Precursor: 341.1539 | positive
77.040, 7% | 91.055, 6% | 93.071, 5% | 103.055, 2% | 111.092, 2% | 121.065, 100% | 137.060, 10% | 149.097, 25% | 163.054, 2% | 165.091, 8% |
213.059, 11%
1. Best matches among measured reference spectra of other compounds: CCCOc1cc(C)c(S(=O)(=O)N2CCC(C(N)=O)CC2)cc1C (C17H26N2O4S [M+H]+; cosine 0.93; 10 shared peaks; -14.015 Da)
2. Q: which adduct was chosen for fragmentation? [M+H]+
3. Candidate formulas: C11H19F3N6O3 (-1.3 ppm), C16H24N2O4S (+2.8 ppm), C13H26Cl2N4O2 (+9.8 ppm); 61 CHNOPSFCl formulas within 10 ppm
4. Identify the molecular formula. C16H24N2O4S
5. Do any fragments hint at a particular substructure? 77.040 = phenyl
6. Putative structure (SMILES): CCOc1cc(C)c(S(=O)(=O)N2CCC(C(N)=O)CC2)cc1C
7. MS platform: Bruker timsTOF Pro 2
8. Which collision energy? 40 eV
